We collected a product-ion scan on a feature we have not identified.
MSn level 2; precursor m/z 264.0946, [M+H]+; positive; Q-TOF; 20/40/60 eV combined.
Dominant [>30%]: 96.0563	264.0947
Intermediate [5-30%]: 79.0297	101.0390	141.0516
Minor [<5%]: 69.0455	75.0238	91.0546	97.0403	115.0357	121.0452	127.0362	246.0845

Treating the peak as [M+H]+ leaves a neutral of 264.0946 - 1.0073 = 263.0873 Da.
Taking C13H11F2N3O from the 18 candidates at 10 ppm (+1.2 ppm error, RDBE 9).
With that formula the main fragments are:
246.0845 C13H10F2N3+, loss of water (H2O)
141.0516 C8H7F2+, loss of C5H5N3O
127.0362 C7H5F2+, loss of C6H7N3O
101.0390 C8H5+, loss of C5H7F2N3O
Structural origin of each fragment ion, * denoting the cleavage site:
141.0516 *CCc1cccc(F)c1F
127.0362 *Cc1cccc(F)c1F
Hit: 3-(2,3-difluorophenyl)-N-(pyrazin-2-yl)propanamide, C13H11F2N3O, C(CC(=O)Nc1cnccn1)c1cccc(F)c1F
